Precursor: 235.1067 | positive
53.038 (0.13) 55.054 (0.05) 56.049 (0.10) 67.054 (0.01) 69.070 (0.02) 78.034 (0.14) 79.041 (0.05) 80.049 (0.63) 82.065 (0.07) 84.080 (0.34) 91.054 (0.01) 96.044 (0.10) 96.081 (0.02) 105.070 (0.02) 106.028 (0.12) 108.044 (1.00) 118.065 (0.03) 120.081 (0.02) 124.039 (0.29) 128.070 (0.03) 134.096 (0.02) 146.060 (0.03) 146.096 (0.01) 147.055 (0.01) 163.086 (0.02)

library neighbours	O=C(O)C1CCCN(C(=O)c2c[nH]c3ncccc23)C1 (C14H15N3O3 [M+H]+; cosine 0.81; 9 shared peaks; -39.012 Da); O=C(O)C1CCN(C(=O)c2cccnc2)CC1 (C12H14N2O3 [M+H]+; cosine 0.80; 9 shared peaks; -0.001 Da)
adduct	[M+H]+
formula	C12H14N2O3
diagnostic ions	84.080 = tetrahydropyridinium (piperidine type)
smiles	O=C(O)C1CCCCN1C(=O)c1cccnc1
instrument	Orbitrap ID-X
collision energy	60% (normalized)
